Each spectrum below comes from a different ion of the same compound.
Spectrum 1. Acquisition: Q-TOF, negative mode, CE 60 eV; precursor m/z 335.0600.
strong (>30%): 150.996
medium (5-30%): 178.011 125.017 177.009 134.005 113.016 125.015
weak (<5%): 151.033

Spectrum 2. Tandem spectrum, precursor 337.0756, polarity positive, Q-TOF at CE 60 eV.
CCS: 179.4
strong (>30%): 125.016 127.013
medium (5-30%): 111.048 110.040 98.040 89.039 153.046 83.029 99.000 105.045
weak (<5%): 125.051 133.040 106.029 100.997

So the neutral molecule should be 336.0673 from 335.0600 as [M-H]-; 336.0683 from 337.0756 as [M+H]+.
Elemental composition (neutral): C16H14ClFN2O3. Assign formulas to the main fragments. from the [M-H]- precursor, 150.996 C8H4ClO-; 134.005 C7HFNO-. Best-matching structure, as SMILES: COC(=O)Nc1cc(NC(=O)Cc2ccc(Cl)cc2)ccc1F. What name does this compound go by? methyl N-{5-[2-(4-chlorophenyl)acetamido]-2-fluorophenyl}carbamate.
